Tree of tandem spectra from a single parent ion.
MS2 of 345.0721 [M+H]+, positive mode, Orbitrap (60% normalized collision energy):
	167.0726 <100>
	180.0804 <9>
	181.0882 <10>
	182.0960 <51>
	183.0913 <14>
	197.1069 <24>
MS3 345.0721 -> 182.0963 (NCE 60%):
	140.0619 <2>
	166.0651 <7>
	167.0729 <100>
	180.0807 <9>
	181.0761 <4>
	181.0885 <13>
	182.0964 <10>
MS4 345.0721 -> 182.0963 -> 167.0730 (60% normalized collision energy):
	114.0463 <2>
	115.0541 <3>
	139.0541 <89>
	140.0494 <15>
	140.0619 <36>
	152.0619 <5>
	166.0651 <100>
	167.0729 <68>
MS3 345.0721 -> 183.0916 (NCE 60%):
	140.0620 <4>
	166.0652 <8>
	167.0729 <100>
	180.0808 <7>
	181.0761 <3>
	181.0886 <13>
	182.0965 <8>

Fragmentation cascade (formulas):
C17H17N2O2S2+ -(C4H5NO2S2)-> C13H12N+ -(CH3)-> C12H9N+
C17H17N2O2S2+ -(C5H6O2S2)-> C12H11N2+
Q: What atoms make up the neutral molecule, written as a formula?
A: C17H16N2O2S2
Q: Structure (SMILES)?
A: Cc1cccc(-c2ncccc2CNS(=O)(=O)c2cccs2)c1
Q: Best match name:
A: N-{[2-(3-METHYLPHENYL)PYRIDIN-3-YL]METHYL}THIOPHENE-2-SULFONAMIDE
